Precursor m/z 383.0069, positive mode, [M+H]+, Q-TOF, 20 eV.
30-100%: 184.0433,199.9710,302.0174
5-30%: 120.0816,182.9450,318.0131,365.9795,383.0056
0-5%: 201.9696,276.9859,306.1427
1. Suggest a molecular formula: C15H15BrN2O3S
2. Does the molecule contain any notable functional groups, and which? amide, sulfonamide, benzene ring, aryl bromide
3. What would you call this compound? 3-bromo-N-[1-(4-sulfamoylphenyl)ethyl]benzamide
4. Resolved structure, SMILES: CC(NC(=O)c1cccc(Br)c1)c1ccc(S(N)(=O)=O)cc1
